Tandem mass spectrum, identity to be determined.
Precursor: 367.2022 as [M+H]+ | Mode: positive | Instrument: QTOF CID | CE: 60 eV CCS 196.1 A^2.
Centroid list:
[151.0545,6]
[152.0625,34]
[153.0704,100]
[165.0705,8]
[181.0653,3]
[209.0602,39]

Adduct [M+H]+ -> M = 367.2022 - 1.0073 = 366.1949 Da
A 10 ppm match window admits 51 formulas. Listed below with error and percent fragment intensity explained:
C13H28FN6O3P +1.3 ppm, 77%
C22H26N2O3 +1.6 ppm, 100%
C20H23FN6 -5.2 ppm, 78%
C22H26F4 -5.8 ppm, 70%
m/z 209.0602 cannot arise from C20H23FN6, but from C22H26N2O3 it is readily C14H9O2+.
Assigned: C22H26N2O3; ppm error +1.6; rings + double bonds 11.
Fragment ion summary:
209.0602 C14H9O2+, loss of C8H18N2O
181.0653 C13H9O+, loss of C9H18N2O2
165.0705 C13H9+, loss of C9H18N2O3
153.0704 C12H9+, loss of C10H18N2O3
152.0625 C12H8+, loss of C10H19N2O3
151.0545 C12H7+, loss of C10H20N2O3
Which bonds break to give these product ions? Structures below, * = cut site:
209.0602 *C(=O)c1oc2c(ccc3ccccc32)c1C
181.0653 *c1oc2c(ccc3ccccc32)c1C
What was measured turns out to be Cc1c(C(=O)N2CCN(CC(C)O)C(C)C2)oc2c1ccc1ccccc12, i.e. C22H26N2O3.
